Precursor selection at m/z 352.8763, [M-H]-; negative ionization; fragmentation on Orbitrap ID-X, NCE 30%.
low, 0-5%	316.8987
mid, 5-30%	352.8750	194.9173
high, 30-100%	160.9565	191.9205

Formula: C12H6Cl4O2S
Fragments: 316.8987 C12H4Cl3O2S-; 191.9205 C6H2Cl2OS-; 160.9565 C6H3Cl2O-
Neutral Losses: ClH (hydrogen chloride) to 316.8987
Class: Aryl thioethers
Smiles: Oc1c(Cl)cc(Cl)cc1Sc1cc(Cl)cc(Cl)c1O
Name: bithionol
